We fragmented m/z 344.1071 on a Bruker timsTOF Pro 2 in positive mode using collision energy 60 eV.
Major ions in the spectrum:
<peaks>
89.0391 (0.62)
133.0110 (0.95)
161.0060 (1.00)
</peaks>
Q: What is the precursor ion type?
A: [M+H]+
Q: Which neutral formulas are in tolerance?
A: C17H17N3O3S (+2.2 ppm), C11H18N7O2PS (+5.2 ppm), C13H23ClFNO4S (-6.4 ppm), C11H19ClF5NO3 (+7.2 ppm); 78 CHNOPSFCl formulas within 10 ppm
Q: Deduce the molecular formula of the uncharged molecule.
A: C17H17N3O3S
Q: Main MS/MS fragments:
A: 161.0060 C9H5OS+, 133.0110 C8H5S+
Q: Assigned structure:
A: c1(C)nnc(C2CC(OC)CN2C(=O)c2csc3ccccc23)o1
